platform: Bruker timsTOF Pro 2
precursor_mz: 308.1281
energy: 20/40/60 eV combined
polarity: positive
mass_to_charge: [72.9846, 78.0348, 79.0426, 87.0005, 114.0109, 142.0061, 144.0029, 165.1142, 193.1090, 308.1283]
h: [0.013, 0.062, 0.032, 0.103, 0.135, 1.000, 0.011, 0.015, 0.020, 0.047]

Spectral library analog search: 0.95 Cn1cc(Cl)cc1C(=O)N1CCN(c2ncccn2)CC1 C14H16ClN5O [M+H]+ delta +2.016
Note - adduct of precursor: [M+H]+
Based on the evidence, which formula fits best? C14H18ClN5O
Fragmentation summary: 142.0061 C6H5ClNO+; 114.0109 C5H5ClN+; 79.0426 C5H5N+; 78.0348 C5H4N+
Assigned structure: C1CN(C(=O)c2cc(Cl)cn2C)CCN1c1cnn(C)c1
